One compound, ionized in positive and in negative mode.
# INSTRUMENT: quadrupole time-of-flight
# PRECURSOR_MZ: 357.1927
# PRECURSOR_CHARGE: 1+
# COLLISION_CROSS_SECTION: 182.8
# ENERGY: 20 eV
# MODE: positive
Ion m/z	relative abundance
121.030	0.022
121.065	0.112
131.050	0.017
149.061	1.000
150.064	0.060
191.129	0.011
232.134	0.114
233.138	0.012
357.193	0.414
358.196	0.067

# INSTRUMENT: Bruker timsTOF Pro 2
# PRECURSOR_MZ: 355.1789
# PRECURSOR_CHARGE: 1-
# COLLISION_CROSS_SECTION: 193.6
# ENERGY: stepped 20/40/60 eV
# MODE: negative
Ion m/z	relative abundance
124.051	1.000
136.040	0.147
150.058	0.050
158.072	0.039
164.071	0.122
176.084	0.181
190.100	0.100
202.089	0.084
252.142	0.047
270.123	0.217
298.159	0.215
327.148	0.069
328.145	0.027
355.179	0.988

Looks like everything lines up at 356.1854 from 357.1927 as [M+H]+; 356.1862 from 355.1789 as [M-H]- neutral.
FORMULA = C19H24N4O3
FRAGMENTS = from the [M+H]+ precursor, 232.134 C14H18NO2+, 149.061 C9H9O2+, 121.065 C8H9O+
SMILES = c1cccc(OCC)c1C(=O)N1CCCC(n2ccc(C(=O)NC)n2)C1
